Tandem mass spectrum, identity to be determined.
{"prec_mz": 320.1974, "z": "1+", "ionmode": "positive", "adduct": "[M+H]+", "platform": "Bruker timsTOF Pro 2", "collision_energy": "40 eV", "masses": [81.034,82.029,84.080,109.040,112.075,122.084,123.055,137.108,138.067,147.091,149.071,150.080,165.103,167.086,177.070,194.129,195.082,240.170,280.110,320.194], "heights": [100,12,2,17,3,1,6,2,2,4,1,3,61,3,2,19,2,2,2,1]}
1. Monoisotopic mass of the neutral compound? 319.1896
2. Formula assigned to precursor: C17H26N3O3+
3. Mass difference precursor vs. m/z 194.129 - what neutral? C7H10O2
4. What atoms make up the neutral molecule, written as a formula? C17H25N3O3
5. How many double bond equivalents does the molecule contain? 7
6. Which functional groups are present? amide, methoxy, furan, pyrazole
7. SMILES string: COCCN(Cc1ccco1)C(=O)c1cn(C)nc1C(C)(C)C
